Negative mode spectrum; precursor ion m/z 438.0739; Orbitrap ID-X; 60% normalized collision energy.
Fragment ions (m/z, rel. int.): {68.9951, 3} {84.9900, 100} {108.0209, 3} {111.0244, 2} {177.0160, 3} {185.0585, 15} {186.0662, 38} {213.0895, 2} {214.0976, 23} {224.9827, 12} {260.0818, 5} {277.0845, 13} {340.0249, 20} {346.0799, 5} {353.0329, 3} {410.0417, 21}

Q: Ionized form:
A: [M-H]-
Q: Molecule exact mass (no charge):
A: 439.0814
Q: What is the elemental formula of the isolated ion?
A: C19H15F3N3O4S-
Q: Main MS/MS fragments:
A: 410.0417 C17H11F3N3O4S-, 214.0976 C12H12N3O-, 84.9900 CF3O-
Q: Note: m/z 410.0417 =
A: C17H11F3N3O4S-
Q: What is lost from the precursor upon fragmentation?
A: C2H4 (ethylene) to 410.0417
Q: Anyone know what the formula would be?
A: C19H16F3N3O4S
Q: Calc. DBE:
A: 12
Q: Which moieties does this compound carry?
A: aniline nitrogen; sulfonamide; benzene ring; trifluoromethyl
Q: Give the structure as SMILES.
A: C(C)Oc1ccc(-c2cccc(NS(=O)(=O)c3ccc(OC(F)(F)F)cc3)c2)nn1
